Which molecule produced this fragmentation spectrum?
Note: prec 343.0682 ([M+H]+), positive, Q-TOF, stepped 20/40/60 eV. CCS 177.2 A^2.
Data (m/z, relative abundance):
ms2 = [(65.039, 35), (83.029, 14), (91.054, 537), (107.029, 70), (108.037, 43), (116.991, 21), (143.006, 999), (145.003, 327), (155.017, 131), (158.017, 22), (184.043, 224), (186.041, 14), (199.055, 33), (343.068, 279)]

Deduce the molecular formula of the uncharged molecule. C15H16ClFN2O2S. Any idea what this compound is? 3-({[(2-chloro-6-fluorophenyl)methyl]amino}methyl)-N-methylbenzene-1-sulfonamide. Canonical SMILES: CNS(=O)(=O)c1cccc(CNCc2c(F)cccc2Cl)c1.
